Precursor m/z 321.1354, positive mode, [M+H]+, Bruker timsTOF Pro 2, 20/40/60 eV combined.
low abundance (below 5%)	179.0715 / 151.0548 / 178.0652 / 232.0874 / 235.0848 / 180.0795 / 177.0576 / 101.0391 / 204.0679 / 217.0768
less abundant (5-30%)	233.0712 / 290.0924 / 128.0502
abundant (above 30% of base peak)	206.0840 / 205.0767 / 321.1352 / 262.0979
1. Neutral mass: 320.1273
2. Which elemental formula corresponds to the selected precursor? C18H17N4O2+
3. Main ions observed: 290.0924 C17H12N3O2+; 262.0979 C16H12N3O+; 233.0712 C15H9N2O+; 206.0840 C14H10N2+; 205.0767 C14H9N2+; 128.0502 C9H6N+
4. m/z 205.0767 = C14H9N2+
5. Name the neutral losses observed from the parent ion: CH5N (methylamine) to 290.0924
6. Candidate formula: C18H16N4O2
7. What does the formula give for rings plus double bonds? 13
8. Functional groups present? amide, benzene ring, pyridine
9. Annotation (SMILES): N(CC(=O)NC)C(=O)c1cc(-c2cccnc2)nc2ccccc12
